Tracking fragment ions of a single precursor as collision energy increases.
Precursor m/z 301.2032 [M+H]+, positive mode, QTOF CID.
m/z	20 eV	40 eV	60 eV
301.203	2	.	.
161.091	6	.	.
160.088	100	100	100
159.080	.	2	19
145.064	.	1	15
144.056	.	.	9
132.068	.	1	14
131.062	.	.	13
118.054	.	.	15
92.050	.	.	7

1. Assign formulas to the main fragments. 160.088 C9H10N3+; 131.062 C8H7N2+
2. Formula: C17H24N4O
3. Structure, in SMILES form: Cc1nn(C)c2ncc(CN3CCOC(C4CCC4)C3)cc12
